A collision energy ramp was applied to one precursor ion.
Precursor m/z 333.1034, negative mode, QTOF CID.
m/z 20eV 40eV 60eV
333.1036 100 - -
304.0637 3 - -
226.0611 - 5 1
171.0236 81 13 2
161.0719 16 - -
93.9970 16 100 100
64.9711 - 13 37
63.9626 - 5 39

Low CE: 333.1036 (C15H17N4O3S-) most intense. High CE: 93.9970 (CH4NO2S-) most intense.
{"adduct": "[M-H]-", "formula": "C15H18N4O3S", "smiles": "CCC(NC(=O)c1ccc(S(=O)(=O)NC)nc1)c1ccccn1", "name": "6-(methylsulfamoyl)-N-[(1R)-1-(pyridin-2-yl)propyl]pyridine-3-carboxamide"}
